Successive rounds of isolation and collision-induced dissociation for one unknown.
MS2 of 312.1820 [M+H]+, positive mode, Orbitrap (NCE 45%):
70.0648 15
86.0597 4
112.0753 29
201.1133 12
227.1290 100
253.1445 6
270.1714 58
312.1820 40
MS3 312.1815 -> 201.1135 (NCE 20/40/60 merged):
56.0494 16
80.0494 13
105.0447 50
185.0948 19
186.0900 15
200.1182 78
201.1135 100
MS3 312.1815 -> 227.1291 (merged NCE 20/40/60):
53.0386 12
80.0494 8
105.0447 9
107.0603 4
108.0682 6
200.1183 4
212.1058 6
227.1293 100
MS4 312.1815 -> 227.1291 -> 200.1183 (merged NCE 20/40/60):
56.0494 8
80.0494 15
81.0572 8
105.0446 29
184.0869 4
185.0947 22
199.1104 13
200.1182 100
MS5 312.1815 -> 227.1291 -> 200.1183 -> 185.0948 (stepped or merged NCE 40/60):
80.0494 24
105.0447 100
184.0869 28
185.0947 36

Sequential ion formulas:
C17H22N5O+ -(C6H9NO)-> C11H13N4+
C17H22N5O+ -(C4H7NO)-> C13H15N4+ -(CHN)-> C12H14N3+ -(CH3)-> C11H11N3+
Formula: C17H21N5O
Smiles: CCc1cc(N2CCN(C(C)=O)CC2)nc(-c2ccncc2)n1
Name: 1-{4-[6-ethyl-2-(pyridin-4-yl)pyrimidin-4-yl]piperazin-1-yl}ethan-1-one
